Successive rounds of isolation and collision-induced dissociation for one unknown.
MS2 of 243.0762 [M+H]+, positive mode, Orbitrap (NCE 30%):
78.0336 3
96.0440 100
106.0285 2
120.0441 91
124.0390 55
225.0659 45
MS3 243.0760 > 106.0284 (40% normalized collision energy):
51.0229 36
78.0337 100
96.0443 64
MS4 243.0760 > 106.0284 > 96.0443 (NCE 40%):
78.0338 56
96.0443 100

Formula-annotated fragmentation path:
C13H11N2O3+ -(C7H7NO2)-> C6H4NO+
1. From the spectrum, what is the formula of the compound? C13H10N2O3
2. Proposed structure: O=C(O)c1ccc(NC(=O)c2ccccn2)cc1
3. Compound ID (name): 4-(pyridine-2-amido)benzoic acid
